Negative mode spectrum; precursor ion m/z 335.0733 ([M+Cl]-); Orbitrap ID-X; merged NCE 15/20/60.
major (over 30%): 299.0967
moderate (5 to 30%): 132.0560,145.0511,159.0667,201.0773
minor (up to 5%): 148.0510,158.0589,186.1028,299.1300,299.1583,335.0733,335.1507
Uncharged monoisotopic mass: 300.1045. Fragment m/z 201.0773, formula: C10H9N4O-. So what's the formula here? C15H16N4OS. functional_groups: alcohol, pyridine, thiophene, pyrimidine. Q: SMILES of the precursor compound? C(C)(O)(CNc1ncnc2cnccc12)Cc1ccsc1.
